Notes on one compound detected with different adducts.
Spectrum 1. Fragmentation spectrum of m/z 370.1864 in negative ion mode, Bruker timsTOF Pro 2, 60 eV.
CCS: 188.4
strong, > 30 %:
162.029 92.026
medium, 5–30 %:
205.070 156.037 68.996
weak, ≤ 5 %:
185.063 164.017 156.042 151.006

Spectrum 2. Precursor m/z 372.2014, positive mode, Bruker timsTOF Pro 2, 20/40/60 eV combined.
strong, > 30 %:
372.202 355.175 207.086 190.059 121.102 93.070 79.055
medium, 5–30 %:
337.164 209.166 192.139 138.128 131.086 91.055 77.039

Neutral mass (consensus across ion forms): 371.1937 from 370.1864 as [M-H]-, 371.1941 from 372.2014 as [M+H]+
{"formula": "C17H24F3N5O", "fragments": "from the [M-H]- precursor, 205.070 C7H8F3N4-; 162.029 C5H3F3N3-; 156.037 C6H4F2N3-; 68.996 CF3-", "name": "9-amino-N-(2-{[4-(trifluoromethyl)pyrimidin-2-yl]amino}ethyl)bicyclo[3.3.1]nonane-3-carboxamide", "smiles": "NC1C2CCCC1CC(C(=O)NCCNc1nccc(C(F)(F)F)n1)C2"}
